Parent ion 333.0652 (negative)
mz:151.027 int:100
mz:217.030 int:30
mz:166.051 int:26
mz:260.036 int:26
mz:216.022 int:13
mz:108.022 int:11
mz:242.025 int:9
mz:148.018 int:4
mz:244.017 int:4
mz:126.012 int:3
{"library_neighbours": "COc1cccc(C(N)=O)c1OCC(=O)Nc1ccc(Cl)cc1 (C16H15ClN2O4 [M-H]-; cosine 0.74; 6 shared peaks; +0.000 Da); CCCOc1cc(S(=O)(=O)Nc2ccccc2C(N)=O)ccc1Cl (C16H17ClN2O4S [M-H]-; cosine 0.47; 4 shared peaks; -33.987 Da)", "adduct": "[M-H]-", "formula": "C16H15ClN2O4", "smiles": "COc1cccc(C(N)=O)c1OCC(=O)Nc1cccc(Cl)c1", "instrument": "Bruker timsTOF Pro 2", "collision_energy": "40 eV", "ccs": "177.1"}
